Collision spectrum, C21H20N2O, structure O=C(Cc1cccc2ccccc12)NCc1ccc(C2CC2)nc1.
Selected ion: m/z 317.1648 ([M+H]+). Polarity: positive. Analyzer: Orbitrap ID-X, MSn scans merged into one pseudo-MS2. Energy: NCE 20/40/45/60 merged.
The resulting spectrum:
#M/Z,I,Annotation
317.1650,1000,C21H21N2O+
132.0806,972,C9H10N+
131.0728,201,C9H9N+
141.0697,198,C11H9+
117.0572,190,C8H7N+
77.0385,152,C6H5+
95.0490,151,
149.1072,137,C9H13N2+
115.0541,136,C9H7+
79.0541,108,
130.0650,106,C9H8N+
133.0884,90,C9H11N+
175.0866,89,C10H11N2O+
65.0385,72,
51.0229,57,
103.0541,57,C8H7+
